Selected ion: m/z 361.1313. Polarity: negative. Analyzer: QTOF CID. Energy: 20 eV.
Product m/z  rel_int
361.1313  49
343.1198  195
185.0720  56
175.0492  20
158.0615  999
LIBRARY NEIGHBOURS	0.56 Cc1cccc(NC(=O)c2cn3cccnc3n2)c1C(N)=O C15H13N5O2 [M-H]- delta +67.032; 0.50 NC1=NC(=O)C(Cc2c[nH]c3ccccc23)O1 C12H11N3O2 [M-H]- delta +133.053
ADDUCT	[M-H]-
NEUTRAL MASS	362.1379
FORMULA	C20H18N4O3
PRECURSOR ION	C20H17N4O3-
FRAGMENTS	343.1198 C20H15N4O2-; 185.0720 C11H9N2O-
SMILES	CNC(=O)c1ccccc1NC(=O)c1nn(-c2ccccc2)c(C)cc1=O
